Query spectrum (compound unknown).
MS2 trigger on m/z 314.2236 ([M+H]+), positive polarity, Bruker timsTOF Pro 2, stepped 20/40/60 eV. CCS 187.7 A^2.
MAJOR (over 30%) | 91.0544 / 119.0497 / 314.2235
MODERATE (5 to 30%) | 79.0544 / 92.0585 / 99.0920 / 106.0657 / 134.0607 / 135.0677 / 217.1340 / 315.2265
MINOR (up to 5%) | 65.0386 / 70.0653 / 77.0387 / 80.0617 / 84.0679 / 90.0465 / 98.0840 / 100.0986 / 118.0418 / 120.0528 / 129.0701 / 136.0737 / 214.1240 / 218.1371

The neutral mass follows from [M+H]+ as 314.2236 - 1.0073 = 313.2163 Da.
11 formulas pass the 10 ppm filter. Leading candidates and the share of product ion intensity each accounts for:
C16H28FN3O2 -0.7 ppm, 46%
C19H27N3O +2.9 ppm, 80%
C12H24FN9 +7.8 ppm, 45%
Scoring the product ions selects C19H27N3O (mass error +2.9 ppm, RDBE 8).
Subformula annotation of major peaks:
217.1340 C13H17N2O+, loss of C6H11N
134.0607 C8H8NO+, loss of C11H20N2
119.0497 C8H7O+, loss of C11H21N3
106.0657 C7H8N+, loss of C12H20N2O
99.0920 C5H11N2+, loss of C14H17NO
91.0544 C7H7+, loss of C12H21N3O; benzyl/tropylium
79.0544 C6H7+, loss of C13H21N3O
Proposed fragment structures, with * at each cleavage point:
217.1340 *C(=O)c1cccc(CN2CCN(C)CC2)c1
134.0607 *Cc1cccc(C(=O)N*)c1
119.0497 *Cc1cccc(C(*)=O)c1
99.0920 *N1CCN(C)CC1
Best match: CN1CCN(Cc2cccc(C(=O)NC3CC=CCC3)c2)CC1 [C19H27N3O]
